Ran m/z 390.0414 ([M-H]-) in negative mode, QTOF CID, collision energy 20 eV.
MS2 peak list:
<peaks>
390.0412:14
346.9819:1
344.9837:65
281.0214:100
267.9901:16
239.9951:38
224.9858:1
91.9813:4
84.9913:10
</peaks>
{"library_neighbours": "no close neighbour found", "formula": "C11H16F3N3O5S2", "smiles": "CN(C)S(=O)(=O)NCCNS(=O)(=O)c1ccccc1OC(F)(F)F"}
